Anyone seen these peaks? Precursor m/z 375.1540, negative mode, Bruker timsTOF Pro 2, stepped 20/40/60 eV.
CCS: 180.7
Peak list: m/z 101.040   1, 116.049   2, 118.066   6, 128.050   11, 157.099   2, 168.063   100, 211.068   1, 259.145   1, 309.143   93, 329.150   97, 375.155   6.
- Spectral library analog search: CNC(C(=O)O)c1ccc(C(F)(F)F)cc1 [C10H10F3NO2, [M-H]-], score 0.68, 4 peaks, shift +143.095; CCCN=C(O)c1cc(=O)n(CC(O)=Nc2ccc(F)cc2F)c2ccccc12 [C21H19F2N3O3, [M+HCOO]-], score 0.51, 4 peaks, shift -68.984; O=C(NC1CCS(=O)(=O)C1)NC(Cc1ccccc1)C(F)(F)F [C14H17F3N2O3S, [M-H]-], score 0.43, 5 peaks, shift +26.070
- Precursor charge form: [M+HCOO]-
- Formulas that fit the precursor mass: C16H21F3N2O2 (+0.9 ppm), C11H22N8O2S (-8.6 ppm), C15H29Cl2FO2 (+8.9 ppm); 45 CHNOPSFCl formulas within 10 ppm
- Top-ranked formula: C16H21F3N2O2
- Which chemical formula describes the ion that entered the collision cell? C17H22F3N2O4-
- Key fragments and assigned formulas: 329.150 C16H20F3N2O2-; 168.063 C9H8F2N-; 128.050 C9H6N-; 118.066 C8H8N-
- Can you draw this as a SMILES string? c1(CC(NC(=O)NC2CC(O)C2(C)C)C(F)(F)F)ccccc1
